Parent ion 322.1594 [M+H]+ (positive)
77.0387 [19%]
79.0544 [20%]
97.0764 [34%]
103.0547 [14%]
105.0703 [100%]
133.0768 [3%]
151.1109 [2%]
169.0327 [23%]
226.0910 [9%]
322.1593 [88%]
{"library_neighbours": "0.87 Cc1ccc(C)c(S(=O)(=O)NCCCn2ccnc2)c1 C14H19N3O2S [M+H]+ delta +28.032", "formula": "C16H23N3O2S", "fragments": "226.0910 C11H16NO2S+, 169.0327 C8H9O2S+, 105.0703 C8H9+, 103.0547 C8H7+, 97.0764 C5H9N2+, 77.0387 C6H5+", "diagnostic_ions": "77.0387 = phenyl", "rdbe": "7", "name": "N-[2-(3,5-Dimethyl-pyrazol-1-yl)-propyl]-3,4-dimethyl-benzenesulfonamide", "smiles": "Cc1cc(C)n(C(C)CNS(=O)(=O)c2ccc(C)c(C)c2)n1", "instrument": "Bruker timsTOF Pro 2", "collision_energy": "stepped 20/40/60 eV", "ccs": "177.0"}
